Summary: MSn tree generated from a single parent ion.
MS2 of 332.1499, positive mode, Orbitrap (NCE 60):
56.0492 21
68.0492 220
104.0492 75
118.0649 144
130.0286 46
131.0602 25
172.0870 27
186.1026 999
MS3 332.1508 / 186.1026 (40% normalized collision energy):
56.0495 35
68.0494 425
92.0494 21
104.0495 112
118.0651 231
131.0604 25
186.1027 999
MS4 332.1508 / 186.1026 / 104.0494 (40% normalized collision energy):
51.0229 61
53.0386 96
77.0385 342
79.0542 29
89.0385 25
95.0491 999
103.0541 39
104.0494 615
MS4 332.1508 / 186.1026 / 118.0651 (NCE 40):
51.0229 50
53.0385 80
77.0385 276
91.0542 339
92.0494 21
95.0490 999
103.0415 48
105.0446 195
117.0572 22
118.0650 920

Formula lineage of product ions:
C19H18N5O+, minus C8H6N2O gives C11H12N3+, minus C4H6N2 gives C7H6N+
C19H18N5O+, minus C8H6N2O gives C11H12N3+, minus C3H4N2 gives C8H8N+
ADDUCT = [M+H]+
FORMULA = C19H17N5O
SMILES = Cn1c(CCNC(=O)c2cccc(C#N)c2)nnc1-c1ccccc1
